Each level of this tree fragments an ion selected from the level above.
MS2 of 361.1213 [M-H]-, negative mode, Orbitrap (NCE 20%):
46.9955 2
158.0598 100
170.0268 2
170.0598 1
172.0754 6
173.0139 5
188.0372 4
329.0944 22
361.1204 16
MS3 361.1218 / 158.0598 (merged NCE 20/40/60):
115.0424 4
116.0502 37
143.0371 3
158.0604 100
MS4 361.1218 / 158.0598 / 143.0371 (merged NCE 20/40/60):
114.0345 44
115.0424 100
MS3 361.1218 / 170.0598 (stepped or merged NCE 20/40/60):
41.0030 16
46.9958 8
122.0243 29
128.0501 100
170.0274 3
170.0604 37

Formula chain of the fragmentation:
C18H21N2O4S-, minus C7H13NO3S gives C11H8NO-
1. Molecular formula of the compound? C18H22N2O4S
2. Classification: Amino acids, peptides, and analogues
3. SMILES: c12ccccc1c(C(C)=O)cn2CC(=O)NC(CCSC)C(=O)OC
